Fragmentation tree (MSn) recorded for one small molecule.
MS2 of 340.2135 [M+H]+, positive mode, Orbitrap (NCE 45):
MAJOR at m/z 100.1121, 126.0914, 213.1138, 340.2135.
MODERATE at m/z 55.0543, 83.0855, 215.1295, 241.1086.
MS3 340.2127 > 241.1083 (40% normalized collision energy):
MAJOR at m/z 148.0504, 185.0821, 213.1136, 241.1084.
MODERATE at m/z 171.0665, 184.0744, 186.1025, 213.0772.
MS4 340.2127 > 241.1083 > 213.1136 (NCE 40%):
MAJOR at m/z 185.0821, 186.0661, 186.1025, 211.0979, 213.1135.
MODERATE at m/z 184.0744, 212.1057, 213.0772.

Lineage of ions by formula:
C19H26N5O+ -(C6H13N)-> C13H13N4O+ -(CO)-> C12H13N4+
{"formula": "C19H25N5O", "smiles": "n1ccnc2ncc(N3CCCC(C(=O)N4CCCC(C)C4)C3)cc12", "name": "3-(3-METHYLPIPERIDINE-1-CARBONYL)-1-{PYRIDO[2,3-B]PYRAZIN-7-YL}PIPERIDINE"}
